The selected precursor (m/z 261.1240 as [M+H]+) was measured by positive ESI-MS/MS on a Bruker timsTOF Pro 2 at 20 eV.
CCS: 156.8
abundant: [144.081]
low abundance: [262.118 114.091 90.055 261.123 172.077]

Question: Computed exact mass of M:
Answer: 260.1161
Question: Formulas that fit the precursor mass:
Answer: C14H16N2O3 (+2.4 ppm), C9H17ClN6O (+5.7 ppm), C8H17N6O2P (+6.4 ppm), C12H13FN6 (-7.1 ppm), C7H13FN8O2 (+8.4 ppm); 18 CHNOPSFCl formulas within 10 ppm
Question: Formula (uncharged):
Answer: C14H16N2O3
Question: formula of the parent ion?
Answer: C14H17N2O3+
Question: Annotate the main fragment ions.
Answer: 144.081 C10H10N+, 90.055 C3H8NO2+
Question: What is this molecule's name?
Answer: 2-[2-(1-methyl-1H-indol-3-yl)acetamido]propanoic acid
Question: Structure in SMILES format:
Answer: CC(NC(=O)Cc1cn(C)c2ccccc12)C(=O)O
